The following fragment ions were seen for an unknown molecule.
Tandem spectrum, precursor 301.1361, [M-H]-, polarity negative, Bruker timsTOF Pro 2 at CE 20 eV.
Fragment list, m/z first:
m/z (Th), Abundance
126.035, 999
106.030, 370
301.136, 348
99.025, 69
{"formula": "C17H19FN2O2", "rdbe": "9", "name": "N-[1-(4-ethylphenyl)ethyl]-2-(5-fluoro-2-oxo-1,2-dihydropyridin-1-yl)acetamide", "smiles": "n1(CC(=O)NC(C)c2ccc(CC)cc2)cc(F)ccc1=O"}
